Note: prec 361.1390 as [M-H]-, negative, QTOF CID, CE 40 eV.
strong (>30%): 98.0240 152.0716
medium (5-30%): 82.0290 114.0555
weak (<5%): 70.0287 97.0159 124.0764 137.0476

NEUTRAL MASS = 362.1478
PRECURSOR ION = C18H21N2O6-
FRAGMENTS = 152.0716 C8H10NO2-, 124.0764 C7H10NO-, 114.0555 C5H8NO2-, 98.0240 C4H4NO2-, 82.0290 C4H4NO-
FORMULA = C18H22N2O6
RDBE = 9
GROUPS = carboxylic acid; amide; lactam; methoxy; benzene ring; pyrrolidine
SMILES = COc1cc(OC)cc(N2CC(C(=O)N3CCC(C(=O)O)C3)CC2=O)c1
